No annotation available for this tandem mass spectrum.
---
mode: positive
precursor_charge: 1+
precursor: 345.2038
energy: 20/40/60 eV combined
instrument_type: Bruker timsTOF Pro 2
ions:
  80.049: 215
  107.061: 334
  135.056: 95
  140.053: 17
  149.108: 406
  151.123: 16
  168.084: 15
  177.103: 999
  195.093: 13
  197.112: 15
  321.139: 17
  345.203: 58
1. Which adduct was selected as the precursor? [M+H]+
2. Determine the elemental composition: C17H24N6O2
3. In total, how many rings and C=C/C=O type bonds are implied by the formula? 9
4. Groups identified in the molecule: amide, piperidine, pyrazole
5. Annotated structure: CCCn1ncc(C(=O)N2CCCC(c3nc(=O)[nH][nH]3)C2)c1C1CC1
